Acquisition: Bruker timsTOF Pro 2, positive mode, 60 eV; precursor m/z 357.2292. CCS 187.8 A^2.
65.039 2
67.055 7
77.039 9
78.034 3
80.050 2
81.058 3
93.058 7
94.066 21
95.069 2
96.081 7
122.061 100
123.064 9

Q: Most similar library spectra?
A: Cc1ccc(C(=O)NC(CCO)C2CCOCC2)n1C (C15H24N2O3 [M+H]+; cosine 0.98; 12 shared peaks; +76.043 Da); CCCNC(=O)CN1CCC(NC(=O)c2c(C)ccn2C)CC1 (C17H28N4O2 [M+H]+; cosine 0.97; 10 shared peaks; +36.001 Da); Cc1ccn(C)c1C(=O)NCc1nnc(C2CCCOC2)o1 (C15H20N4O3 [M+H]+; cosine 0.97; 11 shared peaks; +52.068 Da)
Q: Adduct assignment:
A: [M+H]+
Q: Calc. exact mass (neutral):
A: 356.2212
Q: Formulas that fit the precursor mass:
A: C12H30ClFN8O (+1.2 ppm), C20H28N4O2 (+2.0 ppm), C16H33FO7 (+2.5 ppm), C18H33N2O3P (-2.7 ppm), C18H27F3N4 (+8.8 ppm); 35 CHNOPSFCl formulas within 10 ppm
Q: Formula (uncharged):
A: C20H28N4O2
Q: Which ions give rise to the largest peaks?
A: 122.061 C7H8NO+; 96.081 C6H10N+; 94.066 C6H8N+; 93.058 C6H7N+; 78.034 C5H4N+; 77.039 C6H5+; 67.055 C5H7+
Q: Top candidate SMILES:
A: Cc1ccn(C)c1C(=O)NC1CCC(NC(=O)c2c(C)ccn2C)CC1
